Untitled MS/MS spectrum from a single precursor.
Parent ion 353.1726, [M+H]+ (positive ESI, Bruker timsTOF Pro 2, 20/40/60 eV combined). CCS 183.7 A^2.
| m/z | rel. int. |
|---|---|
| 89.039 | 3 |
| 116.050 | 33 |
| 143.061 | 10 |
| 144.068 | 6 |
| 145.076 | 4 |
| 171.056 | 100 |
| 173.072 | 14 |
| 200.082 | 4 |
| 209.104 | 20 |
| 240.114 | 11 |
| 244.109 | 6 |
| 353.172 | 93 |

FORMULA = C18H20N6O2
SMILES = COC1CN(C(=O)c2cncn2-c2ccccc2)CC1c1cn(C)nn1
